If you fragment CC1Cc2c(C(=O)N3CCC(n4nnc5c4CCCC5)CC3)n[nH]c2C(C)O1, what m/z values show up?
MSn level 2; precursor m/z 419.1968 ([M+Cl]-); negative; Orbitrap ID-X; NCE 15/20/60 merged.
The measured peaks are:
122.072 (100), 216.114 (7), 383.220 (88)
